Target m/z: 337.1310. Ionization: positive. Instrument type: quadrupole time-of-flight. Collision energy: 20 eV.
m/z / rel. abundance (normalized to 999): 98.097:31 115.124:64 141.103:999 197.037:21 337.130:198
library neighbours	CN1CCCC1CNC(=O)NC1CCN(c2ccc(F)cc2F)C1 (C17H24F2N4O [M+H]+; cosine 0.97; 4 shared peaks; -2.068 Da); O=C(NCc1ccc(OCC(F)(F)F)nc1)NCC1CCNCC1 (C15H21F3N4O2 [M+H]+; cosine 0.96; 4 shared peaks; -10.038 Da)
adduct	[M+H]+
candidate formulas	C13H19F3N4OS (+1.7 ppm), C10H20N6O5S (+6.4 ppm), C11H23ClF2N2O5 (-7.8 ppm); 65 CHNOPSFCl formulas within 10 ppm
formula	C13H19F3N4OS
fragments	141.103 C7H13N2O+; 115.124 C6H15N2+; 98.097 C6H12N+
groups	tertiary amine; urea; piperidine; thiazole; trifluoromethyl
smiles	CN1CCC(NC(=O)NCCc2nc(C(F)(F)F)cs2)CC1
name	1-(1-methylpiperidin-4-yl)-3-{2-[4-(trifluoromethyl)-1,3-thiazol-2-yl]ethyl}urea
